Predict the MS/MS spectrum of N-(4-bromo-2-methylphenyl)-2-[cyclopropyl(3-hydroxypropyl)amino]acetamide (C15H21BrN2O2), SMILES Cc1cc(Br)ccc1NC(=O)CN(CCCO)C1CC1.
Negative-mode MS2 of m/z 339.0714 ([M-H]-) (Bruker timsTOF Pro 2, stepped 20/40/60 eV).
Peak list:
339.0717 (999), 183.9770 (859), 78.9185 (828), 255.0125 (58), 283.0434 (51), 281.0295 (24)
CCS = 175.8
